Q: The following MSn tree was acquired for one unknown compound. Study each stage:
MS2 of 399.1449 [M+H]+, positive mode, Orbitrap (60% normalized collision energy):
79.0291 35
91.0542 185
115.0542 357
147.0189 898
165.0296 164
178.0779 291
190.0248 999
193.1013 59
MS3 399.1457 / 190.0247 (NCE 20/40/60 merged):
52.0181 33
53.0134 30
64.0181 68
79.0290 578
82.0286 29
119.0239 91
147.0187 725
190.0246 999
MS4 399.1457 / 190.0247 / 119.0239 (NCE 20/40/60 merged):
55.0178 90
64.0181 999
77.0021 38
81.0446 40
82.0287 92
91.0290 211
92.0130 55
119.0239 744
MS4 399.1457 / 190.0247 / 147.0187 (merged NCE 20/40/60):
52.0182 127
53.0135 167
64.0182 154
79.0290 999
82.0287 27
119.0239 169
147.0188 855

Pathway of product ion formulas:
C23H19N4O3+, minus C15H15N gives C8H4N3O3+, minus CHNO gives C7H3N2O2+
{"formula": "C23H18N4O3", "smiles": "O=C(c1cnc2[nH]c(=O)[nH]c(=O)c2c1)N1Cc2ccccc2C(c2ccccc2)C1"}
